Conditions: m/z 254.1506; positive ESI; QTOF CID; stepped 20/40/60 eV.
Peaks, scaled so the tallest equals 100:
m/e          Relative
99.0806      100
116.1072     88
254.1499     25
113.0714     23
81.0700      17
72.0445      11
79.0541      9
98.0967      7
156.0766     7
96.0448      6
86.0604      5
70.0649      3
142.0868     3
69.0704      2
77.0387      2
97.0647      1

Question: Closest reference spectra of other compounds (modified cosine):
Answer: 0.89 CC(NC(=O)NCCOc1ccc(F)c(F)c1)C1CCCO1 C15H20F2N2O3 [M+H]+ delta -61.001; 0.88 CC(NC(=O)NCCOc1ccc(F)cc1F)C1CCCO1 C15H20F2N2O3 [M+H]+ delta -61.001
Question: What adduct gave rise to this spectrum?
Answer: [M+H]+
Question: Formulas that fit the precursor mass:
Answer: C12H19N3O3 (+2.7 ppm), C10H24NO4P (-3.8 ppm), C11H24ClNO3 (-4.5 ppm), C7H20ClN7O (+6.1 ppm); 9 CHNOPSFCl formulas within 10 ppm
Question: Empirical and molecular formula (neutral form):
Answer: C12H19N3O3
Question: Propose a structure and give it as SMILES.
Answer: Cc1noc(C)c1NC(=O)NC(C)C1CCCO1
